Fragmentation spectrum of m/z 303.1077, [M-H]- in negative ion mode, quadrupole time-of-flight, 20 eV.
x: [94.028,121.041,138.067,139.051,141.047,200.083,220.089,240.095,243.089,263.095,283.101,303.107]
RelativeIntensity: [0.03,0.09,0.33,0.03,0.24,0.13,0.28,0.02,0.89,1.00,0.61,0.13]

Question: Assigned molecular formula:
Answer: C12H15F3N4O2
Question: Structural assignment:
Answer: CCc1cc(C(=O)N2CC(C(N)=O)C(C(F)(F)F)C2)[nH]n1
Question: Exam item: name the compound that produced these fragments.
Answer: (3S,4S)-1-(3-ethyl-1H-pyrazole-5-carbonyl)-4-(trifluoromethyl)pyrrolidine-3-carboxamide
